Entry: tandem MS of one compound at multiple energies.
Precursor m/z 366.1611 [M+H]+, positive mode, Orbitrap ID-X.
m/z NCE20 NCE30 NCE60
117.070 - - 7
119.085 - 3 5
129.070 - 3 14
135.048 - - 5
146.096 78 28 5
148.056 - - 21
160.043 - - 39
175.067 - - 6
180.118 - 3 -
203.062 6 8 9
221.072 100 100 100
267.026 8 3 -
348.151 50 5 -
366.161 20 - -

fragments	348.151 C21H19FN3O+, 160.043 C9H5FN2+, 146.096 C10H12N+, 129.070 C10H9+
formula	C21H20FN3O2
smiles	Cc1cc(F)ccc1-n1ccc(C(=O)N2CCc3ccccc3C2CO)n1
